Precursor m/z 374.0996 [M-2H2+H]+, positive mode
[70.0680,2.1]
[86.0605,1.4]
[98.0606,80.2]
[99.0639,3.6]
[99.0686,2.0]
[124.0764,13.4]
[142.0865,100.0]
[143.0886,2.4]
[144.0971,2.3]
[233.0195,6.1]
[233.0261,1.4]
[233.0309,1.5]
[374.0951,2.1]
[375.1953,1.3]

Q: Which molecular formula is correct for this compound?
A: C18H23N3O2S2
Q: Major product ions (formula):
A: 233.0195 C11H9N2S2+; 142.0865 C7H12NO2+; 124.0764 C7H10NO+; 98.0606 C5H8NO+
Q: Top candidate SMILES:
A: Cc1nc(-c2cc3c(s2)CCN(CC(O)CN2CCCC2=O)C3)cs1
Q: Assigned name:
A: 1-{2-hydroxy-3-[2-(2-methyl-1,3-thiazol-4-yl)-4H,5H,6H,7H-thieno[3,2-c]pyridin-5-yl]propyl}pyrrolidin-2-one
Q: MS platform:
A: Bruker timsTOF Pro 2
Q: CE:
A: 40 eV
Q: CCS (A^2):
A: 192.1
